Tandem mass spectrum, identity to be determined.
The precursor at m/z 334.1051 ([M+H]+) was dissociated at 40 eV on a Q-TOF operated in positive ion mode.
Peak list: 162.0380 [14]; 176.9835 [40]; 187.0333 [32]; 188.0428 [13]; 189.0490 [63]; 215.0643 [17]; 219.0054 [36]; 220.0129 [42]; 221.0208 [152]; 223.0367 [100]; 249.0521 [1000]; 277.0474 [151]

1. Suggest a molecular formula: C16H19N3OS2
2. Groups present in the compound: amide, thioether, thiophene, pyrimidine
3. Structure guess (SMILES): CC(Sc1ncnc2sc3c(c12)CCCC3)C(=O)NC1CC1
